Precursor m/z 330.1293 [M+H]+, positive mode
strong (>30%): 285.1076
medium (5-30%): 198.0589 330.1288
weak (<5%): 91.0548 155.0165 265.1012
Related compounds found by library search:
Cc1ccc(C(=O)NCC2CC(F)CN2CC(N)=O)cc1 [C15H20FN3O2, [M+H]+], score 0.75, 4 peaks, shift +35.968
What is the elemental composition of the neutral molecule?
C14H20FN3O3S
Major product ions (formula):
285.1076 C13H18FN2O2S+; 198.0589 C9H12NO2S+; 155.0165 C7H7O2S+
Which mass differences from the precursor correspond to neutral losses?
CH3NO (formamide (or NH3 + CO)) to 285.1076
What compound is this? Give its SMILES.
c1(CN2CC(F)CC2C(N)=O)cccc(S(=O)(=O)N(C)C)c1
Instrument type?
Bruker timsTOF Pro 2
Which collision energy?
20 eV
